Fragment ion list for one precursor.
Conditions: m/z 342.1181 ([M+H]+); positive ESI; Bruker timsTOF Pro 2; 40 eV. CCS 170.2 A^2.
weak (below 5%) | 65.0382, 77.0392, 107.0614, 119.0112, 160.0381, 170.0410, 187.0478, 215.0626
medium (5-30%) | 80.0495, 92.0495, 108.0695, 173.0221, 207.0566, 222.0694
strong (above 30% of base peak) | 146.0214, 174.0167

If [M+H]+ is correct, the neutral compound is 342.1181 - 1.0073 = 341.1108 Da.
Formula: C14H14F3N5O2, +2.5 ppm, RDBE 9 (one of 67 candidates at 10 ppm).
Breaking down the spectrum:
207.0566 C10H8FN2O2+, loss of C4H7F2N3
174.0167 C7H3F3NO+, loss of C7H12N4O
146.0214 C6H3F3N+, loss of C8H12N4O2
80.0495 C5H6N+, loss of C9H9F3N4O2
Substructures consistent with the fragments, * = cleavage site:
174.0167 *C(=O)c1ccncc1C(F)(F)F
146.0214 *c1ccncc1C(F)(F)F
80.0495 *c1ccncc1*
Verdict: COC1CN(C(=O)c2ccncc2C(F)(F)F)CC1c1c[nH]nn1 (formula C14H14F3N5O2).
